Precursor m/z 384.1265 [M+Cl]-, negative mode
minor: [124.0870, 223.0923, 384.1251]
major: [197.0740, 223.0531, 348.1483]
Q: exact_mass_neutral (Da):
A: 349.1572
Q: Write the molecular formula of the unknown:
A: C16H23N5O2S
Q: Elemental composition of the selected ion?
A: C16H23ClN5O2S-
Q: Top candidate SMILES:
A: CCCn1nccc1NC(=O)NC(CC)C(=O)NCc1cccs1
Q: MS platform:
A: Orbitrap ID-X
Q: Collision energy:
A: NCE 20
